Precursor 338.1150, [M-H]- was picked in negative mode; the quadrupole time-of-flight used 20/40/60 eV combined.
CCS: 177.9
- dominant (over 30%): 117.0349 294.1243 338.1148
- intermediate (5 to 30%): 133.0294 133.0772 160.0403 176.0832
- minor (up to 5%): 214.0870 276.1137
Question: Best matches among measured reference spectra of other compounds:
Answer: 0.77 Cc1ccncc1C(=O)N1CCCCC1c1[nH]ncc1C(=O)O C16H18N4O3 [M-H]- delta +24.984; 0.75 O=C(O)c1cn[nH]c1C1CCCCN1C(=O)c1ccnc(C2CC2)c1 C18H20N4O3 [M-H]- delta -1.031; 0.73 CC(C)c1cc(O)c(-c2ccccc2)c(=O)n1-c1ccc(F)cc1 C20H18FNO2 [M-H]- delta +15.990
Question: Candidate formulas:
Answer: C18H17N3O4 (+1.1 ppm), C12H23Cl2N5O2 (-1.8 ppm), C18H18ClN5 (-8.2 ppm); 61 CHNOPSFCl formulas within 10 ppm
Question: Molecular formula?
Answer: C18H17N3O4
Question: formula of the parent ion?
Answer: C18H16N3O4-
Question: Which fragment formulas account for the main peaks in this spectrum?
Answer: 294.1243 C17H16N3O2-; 276.1137 C17H14N3O-; 214.0870 C13H12NO2-; 176.0832 C9H10N3O-; 160.0403 C9H6NO2-; 133.0772 C8H9N2-; 117.0349 C8H5O-
Question: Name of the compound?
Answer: 5-[1-(1-benzofuran-3-carbonyl)piperidin-2-yl]-1H-pyrazole-4-carboxylic acid
Question: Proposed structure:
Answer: O=C(O)c1cn[nH]c1C1CCCCN1C(=O)c1coc2ccccc12
